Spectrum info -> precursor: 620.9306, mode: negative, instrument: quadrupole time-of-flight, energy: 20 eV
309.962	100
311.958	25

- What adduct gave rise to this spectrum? [2M-H]-
- Neutral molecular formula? C9H10ClNO5S2
- Sum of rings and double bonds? 5
- Proposed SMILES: O=C(O)C1COCCN1S(=O)(=O)c1ccc(Cl)s1
